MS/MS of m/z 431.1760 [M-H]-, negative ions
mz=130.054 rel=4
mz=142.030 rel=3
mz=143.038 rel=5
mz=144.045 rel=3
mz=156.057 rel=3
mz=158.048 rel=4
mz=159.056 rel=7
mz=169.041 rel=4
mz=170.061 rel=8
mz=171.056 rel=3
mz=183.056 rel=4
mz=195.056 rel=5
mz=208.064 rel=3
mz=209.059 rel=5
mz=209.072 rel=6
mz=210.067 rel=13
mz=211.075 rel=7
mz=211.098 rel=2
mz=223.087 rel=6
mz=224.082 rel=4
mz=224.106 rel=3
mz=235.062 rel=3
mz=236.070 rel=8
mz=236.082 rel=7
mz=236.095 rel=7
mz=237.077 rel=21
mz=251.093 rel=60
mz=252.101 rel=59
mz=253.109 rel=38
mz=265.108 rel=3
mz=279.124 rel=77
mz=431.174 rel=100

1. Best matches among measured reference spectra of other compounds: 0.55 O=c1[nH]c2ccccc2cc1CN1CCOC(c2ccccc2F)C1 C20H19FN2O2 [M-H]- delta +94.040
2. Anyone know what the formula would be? C21H28N4O4S
3. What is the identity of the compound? RIP2 kinase inhibitor 2
4. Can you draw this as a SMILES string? COCCOc1cc2nccc(Nc3n[nH]c(C)c3C)c2cc1S(=O)(=O)C(C)(C)C
5. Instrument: Orbitrap ID-X, MSn scans merged into one pseudo-MS2
6. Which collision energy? stepped or merged NCE 20/40/45/60
